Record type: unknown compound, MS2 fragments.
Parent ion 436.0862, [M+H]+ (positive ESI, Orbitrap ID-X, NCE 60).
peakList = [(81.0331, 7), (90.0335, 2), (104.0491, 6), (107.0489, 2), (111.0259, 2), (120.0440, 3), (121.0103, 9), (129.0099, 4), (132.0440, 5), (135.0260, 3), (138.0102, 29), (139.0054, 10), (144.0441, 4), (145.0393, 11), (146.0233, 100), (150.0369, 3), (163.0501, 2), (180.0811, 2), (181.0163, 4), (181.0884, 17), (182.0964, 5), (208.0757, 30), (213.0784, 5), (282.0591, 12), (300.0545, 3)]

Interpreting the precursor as [M+H]+ gives M = 436.0862 - 1.0073, i.e. 435.0789 Da.
Elemental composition C23H18ClN3O2S (-4.4 ppm, RDBE 16), picked from 134 formulas within 5 ppm.
Fragment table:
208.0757 C14H10NO+, loss of C9H9ClN2OS
182.0964 C13H12N+, loss of C10H7ClN2O2S
181.0884 C13H11N+, loss of C10H8ClN2O2S
146.0233 C8H4NO2+, loss of C15H15ClN2S
145.0393 C8H5N2O+, loss of C15H14ClNOS
138.0102 C7H5ClN+, loss of C16H14N2O2S
132.0440 C8H6NO+, loss of C15H13ClN2OS
121.0103 C7H5S+, loss of C16H14ClN3O2
104.0491 C7H6N+, loss of C16H13ClN2O2S
Interpreted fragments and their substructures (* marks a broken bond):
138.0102 *N=Cc1ccc(Cl)cc1
121.0103 *SC(*)c1ccccc1
104.0491 *N=Cc1ccc(*)cc1
Identified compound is N'-(4-chlorobenzylidene)-4-(4-oxo-2-phenyl-1,3-thiazolidin-3-yl)benzohydrazide; C23H18ClN3O2S; O=C(NN=Cc1ccc(Cl)cc1)c1ccc(N2C(=O)CSC2c2ccccc2)cc1
Any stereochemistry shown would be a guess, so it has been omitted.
